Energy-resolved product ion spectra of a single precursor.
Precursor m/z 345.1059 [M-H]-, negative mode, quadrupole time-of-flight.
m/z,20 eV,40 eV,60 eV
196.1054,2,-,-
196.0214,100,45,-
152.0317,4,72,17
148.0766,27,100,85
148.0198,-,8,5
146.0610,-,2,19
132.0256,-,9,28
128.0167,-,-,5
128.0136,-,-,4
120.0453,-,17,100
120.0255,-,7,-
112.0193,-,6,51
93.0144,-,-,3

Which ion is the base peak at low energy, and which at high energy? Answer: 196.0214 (C9H4F2NO2-) and 120.0453 (C7H6NO-), respectively.
FORMULA	C18H16F2N2O3
SMILES	c1cc(O)c2c(c1)CCCN2C(=O)CNC(=O)c1ccc(F)cc1F
